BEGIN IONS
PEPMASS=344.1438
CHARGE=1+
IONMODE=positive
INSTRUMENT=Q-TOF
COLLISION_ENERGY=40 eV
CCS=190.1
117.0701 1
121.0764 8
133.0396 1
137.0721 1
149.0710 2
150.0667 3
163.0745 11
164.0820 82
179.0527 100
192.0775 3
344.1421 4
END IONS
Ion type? [M+H]+. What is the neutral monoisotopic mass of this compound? 343.1354. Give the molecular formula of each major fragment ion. 179.0527 C10H11OS+; 164.0820 C8H10N3O+; 121.0764 C7H9N2+. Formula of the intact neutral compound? C18H21N3O2S. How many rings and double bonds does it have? 10. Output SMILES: c1c(C(=O)N2CCc3nn(C)c(=O)cc3C2)sc2c1CC(C)CC2.
